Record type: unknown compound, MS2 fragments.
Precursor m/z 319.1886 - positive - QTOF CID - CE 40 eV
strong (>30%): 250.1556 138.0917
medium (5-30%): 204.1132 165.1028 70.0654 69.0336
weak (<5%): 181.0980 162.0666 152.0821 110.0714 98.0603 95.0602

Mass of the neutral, [M+H]+ basis: 319.1886 - 1.0073 = 318.1813 Da
For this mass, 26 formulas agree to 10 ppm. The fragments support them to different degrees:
C12H23FN6O3 -0.8 ppm, 95%
C15H22N6O2 +2.8 ppm, 100%
C10H23ClN10 +5.5 ppm, 100%
Peak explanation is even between C15H22N6O2 and C10H23ClN10. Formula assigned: C15H22N6O2 (+2.8 ppm, RDBE 8).
Product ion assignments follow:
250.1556 C13H20N3O2+, loss of C2H3N3
204.1132 C11H14N3O+, loss of C4H9N3O
165.1028 C9H13N2O+, loss of C6H10N4O
152.0821 C7H10N3O+, loss of C8H13N3O
138.0917 C8H12NO+, loss of C7H11N5O
70.0654 C4H8N+, loss of C11H15N5O2; pyrrolinium (proline/pyrrolidine immonium)
69.0336 C4H5O+, loss of C11H18N6O
With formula C15H22N6O2, the structure that explains the spectrum is CC(C)c1nc(C2CCCN2C(=O)CCCn2cncn2)no1.
